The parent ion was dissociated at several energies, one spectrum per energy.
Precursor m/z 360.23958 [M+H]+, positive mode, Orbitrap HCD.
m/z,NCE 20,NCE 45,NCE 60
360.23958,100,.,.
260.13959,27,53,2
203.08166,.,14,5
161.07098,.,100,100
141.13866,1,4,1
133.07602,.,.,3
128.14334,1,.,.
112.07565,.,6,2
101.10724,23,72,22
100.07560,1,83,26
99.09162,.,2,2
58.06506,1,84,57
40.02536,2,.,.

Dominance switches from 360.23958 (C19H30N5O2+) to 161.07098 (C9H9N2O+) across the collision energy range.
List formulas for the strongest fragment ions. 260.13959 C14H18N3O2+; 203.08166 C11H11N2O2+; 161.07098 C9H9N2O+; 101.10724 C5H13N2+; 100.07560 C5H10NO+; 58.06506 C3H8N+. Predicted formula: C19H29N5O2. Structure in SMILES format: Cc1[nH]c(=O)c(C#N)c(C)c1CCC(=O)NCC(C)N1CCN(C)CC1.
